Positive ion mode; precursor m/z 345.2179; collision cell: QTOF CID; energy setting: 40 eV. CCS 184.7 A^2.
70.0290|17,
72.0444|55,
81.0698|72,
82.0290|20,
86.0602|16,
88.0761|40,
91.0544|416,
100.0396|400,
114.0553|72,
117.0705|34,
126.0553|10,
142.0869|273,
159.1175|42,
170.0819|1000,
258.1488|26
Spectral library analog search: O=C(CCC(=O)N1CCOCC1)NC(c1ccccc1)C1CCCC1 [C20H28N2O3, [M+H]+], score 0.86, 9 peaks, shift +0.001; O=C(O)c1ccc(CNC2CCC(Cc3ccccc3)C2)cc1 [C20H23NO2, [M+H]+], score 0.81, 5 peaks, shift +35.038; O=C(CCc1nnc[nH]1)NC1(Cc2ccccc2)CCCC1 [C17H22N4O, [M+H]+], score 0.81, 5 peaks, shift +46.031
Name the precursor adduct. [M+H]+
Chemical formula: C20H28N2O3
The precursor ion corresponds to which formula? C20H29N2O3+
Present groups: amide, benzene ring, morpholine
What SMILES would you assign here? O=C(CCC(=O)N1CCOCC1)NC1CCCC1Cc1ccccc1
What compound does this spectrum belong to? N-(2-benzylcyclopentyl)-4-(morpholin-4-yl)-4-oxobutanamide
